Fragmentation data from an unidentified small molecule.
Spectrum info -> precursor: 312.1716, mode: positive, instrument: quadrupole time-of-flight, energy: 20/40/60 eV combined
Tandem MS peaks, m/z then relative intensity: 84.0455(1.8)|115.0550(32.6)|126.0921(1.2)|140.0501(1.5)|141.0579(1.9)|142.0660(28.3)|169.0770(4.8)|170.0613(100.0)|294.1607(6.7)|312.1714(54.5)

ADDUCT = [M+H]+
FORMULA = C18H21N3O2
SMILES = c12cccc(C(=O)NC3CCN(C(C)C)C3=O)c1nc(C)cc2
